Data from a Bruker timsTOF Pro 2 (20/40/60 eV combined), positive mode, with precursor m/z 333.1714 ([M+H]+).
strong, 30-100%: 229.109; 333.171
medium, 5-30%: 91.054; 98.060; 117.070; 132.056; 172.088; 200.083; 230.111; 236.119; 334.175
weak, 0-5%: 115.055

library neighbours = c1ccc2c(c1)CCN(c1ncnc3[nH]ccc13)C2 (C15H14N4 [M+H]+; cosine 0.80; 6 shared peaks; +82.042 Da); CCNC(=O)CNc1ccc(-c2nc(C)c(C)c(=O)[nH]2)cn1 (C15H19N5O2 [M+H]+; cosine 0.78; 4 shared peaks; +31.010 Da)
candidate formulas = C20H20N4O (+1.2 ppm), C20H28S2 (+2.7 ppm), C19H24O5 (+5.3 ppm); 43 CHNOPSFCl formulas within 10 ppm
formula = C20H20N4O
precursor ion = C20H21N4O+
smiles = CCc1cc(=O)[nH]c(-c2ccc(N3CCc4ccccc4C3)nc2)n1
